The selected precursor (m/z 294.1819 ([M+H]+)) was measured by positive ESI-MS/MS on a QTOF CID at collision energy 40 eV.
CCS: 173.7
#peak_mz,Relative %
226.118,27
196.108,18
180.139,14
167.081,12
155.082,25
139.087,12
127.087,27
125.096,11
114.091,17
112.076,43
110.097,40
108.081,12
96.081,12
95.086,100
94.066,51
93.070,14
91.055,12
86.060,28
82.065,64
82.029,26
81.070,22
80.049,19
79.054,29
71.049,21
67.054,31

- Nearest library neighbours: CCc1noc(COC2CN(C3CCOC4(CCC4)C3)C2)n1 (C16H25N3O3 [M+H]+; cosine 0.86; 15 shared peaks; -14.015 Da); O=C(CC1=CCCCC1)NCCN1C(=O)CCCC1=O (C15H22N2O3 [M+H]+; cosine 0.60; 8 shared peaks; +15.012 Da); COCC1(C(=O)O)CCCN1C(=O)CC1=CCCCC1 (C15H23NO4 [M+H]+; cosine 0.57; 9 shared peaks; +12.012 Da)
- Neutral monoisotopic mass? 293.1739
- Formula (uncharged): C15H23N3O3
- Key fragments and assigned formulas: 112.076 C6H10NO+; 110.097 C7H12N+; 95.086 C7H11+; 94.066 C6H8N+; 82.065 C5H8N+
- Candidate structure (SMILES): Cc1noc(COC2CN(C3CCOC4(CCC4)C3)C2)n1
